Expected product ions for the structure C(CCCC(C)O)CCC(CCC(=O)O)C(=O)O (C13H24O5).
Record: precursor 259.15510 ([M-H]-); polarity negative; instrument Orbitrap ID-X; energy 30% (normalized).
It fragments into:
strong (>30%): 215.16402 [C12H23O3-] 259.15347 [C13H23O5-]
medium (5-30%): 197.15379 [C12H21O2-] 71.04981 [C4H7O-] 241.14325 [C13H21O4-]
